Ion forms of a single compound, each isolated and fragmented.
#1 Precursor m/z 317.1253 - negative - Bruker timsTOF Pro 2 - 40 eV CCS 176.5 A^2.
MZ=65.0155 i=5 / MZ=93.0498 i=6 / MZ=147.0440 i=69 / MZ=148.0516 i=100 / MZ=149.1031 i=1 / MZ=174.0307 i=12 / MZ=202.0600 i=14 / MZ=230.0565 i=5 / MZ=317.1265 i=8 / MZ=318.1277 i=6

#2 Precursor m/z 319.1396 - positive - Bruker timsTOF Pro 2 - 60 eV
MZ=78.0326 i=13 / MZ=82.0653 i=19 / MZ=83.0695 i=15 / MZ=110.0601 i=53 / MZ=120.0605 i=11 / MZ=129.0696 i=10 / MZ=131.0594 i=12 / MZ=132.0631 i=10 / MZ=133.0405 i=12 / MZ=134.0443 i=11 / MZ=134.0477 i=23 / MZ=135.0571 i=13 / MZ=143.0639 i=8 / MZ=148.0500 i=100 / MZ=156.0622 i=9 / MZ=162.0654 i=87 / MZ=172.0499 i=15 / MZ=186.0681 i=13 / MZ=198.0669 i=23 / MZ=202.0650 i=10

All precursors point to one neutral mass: 318.1326 from 317.1253 as [M-H]-, 318.1323 from 319.1396 as [M+H]+.
Question: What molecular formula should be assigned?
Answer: C15H18N4O4
Question: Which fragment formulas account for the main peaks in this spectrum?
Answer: from the [M+H]+ precursor, 198.0669 C11H8N3O+; 162.0654 C8H8N3O+; 148.0500 C7H6N3O+; 134.0477 C7H6N2O+; 110.0601 C6H8NO+
Question: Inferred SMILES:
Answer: COCCN1CC(C(=O)Nc2ccc3[nH]c(=O)[nH]c3c2)CC1=O
